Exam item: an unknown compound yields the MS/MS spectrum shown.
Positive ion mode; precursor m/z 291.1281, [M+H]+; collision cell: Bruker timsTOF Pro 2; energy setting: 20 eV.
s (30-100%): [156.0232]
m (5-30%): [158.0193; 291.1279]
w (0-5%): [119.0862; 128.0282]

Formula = C14H18N4OS
Groups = amide, thioether, benzene ring
Name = 2-[(4-methyl-4H-1,2,4-triazol-3-yl)sulfanyl]-N-[2-(2-methylphenyl)ethyl]acetamide
Smiles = Cc1ccccc1CCNC(=O)CSc1nncn1C
